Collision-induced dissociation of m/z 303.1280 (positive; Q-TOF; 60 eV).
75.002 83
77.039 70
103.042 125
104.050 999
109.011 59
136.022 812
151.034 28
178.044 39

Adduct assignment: [M+H]+. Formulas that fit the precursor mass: C15H18N4OS (+2.0 ppm), C13H23N2O2PS (-3.5 ppm), C12H16F2N4O3 (+5.5 ppm), C9H18ClF3N6 (-8.7 ppm), C15H15FN4O2 (+9.3 ppm); 40 CHNOPSFCl formulas within 10 ppm. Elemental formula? C15H18N4OS. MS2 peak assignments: 178.044 C8H8N3S+; 77.039 C6H5+. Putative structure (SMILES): CC1CCCC1NC(=O)Nc1nc(-c2ccccc2)ns1.
